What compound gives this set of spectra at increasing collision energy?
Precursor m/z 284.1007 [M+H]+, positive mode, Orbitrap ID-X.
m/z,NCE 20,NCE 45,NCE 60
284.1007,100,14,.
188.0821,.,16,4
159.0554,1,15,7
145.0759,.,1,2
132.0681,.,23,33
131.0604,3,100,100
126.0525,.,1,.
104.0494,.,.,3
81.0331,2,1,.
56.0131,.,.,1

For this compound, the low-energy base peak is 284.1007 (C13H13F3N3O+) and the high-energy base peak is 131.0604 (C8H7N2+).
fragments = 188.0821 C10H10N3O+, 159.0554 C9H7N2O+, 132.0681 C8H8N2+, 131.0604 C8H7N2+
formula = C13H12F3N3O
smiles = C(F)(F)(F)C1CN(C(=O)Cc2c[nH]c3ncccc23)C1
